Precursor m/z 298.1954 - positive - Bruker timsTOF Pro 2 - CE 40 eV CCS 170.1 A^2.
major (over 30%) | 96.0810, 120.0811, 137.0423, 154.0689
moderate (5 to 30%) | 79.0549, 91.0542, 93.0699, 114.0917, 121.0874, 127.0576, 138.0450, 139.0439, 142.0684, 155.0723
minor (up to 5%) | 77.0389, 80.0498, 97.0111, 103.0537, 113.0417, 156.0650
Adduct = [M+H]+
Neutral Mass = 297.1875
Precursor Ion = C15H28N3OS+
Fragments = 154.0689 C8H12NS+; 142.0684 C7H12NS+; 139.0439 C7H9NS+; 137.0423 C8H9S+; 114.0917 C6H12NO+; 96.0810 C6H10N+; 93.0699 C7H9+; 79.0549 C6H7+
Formula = C15H27N3OS
Rdbe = 4
Groups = secondary amine; tertiary amine; morpholine; thiazole
Smiles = CCN1CCOC(CNCc2cnc(C(C)(C)C)s2)C1
Name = [(2-tert-butyl-1,3-thiazol-5-yl)methyl][(4-ethylmorpholin-2-yl)methyl]amine
